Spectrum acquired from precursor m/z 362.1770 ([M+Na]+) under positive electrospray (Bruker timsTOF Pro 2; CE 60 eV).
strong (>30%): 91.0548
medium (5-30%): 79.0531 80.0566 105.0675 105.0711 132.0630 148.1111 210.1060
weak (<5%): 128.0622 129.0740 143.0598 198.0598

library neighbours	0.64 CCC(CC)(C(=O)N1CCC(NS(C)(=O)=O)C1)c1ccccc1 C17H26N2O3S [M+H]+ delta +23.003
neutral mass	339.1868
candidate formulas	C18H29NO3S (+2.8 ppm), C11H23F6N5 (+5.9 ppm), C18H26FNO4 (+9.4 ppm); 26 CHNOPSFCl formulas within 10 ppm
formula	C18H29NO3S
fragments	148.1111 C10H14N+, 91.0548 C7H7+, 79.0531 C6H7+
diagnostic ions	91.0548 = benzyl/tropylium
groups	sulfonamide; benzene ring
smiles	CCC(CC)C(NS(=O)(=O)CC1CCOCC1)c1ccccc1
